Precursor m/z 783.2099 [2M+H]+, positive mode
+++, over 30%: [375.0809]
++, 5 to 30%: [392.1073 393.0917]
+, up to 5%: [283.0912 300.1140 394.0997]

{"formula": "C18H18FN3O4S", "rdbe": "11", "groups": "amide, aniline nitrogen, sulfonamide, benzene ring, aryl fluoride", "smiles": "NC(=O)c1ccc(CC(=O)Nc2cc(N3CCCS3(=O)=O)ccc2F)cc1", "instrument": "Bruker timsTOF Pro 2", "collision_energy": "40 eV", "ccs": "260.0"}
